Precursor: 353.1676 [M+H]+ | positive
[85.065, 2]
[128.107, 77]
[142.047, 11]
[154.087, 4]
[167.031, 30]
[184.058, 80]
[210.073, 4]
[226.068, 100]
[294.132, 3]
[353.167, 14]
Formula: C18H22F2N2O3
Groups: amide; benzene ring; morpholine; aryl fluoride
Smiles: CC(=O)NC(CC(=O)N1CCOCC12CCC2)c1ccc(F)cc1F
Instrument: Bruker timsTOF Pro 2
Collision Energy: 20 eV
Ccs: 181.9
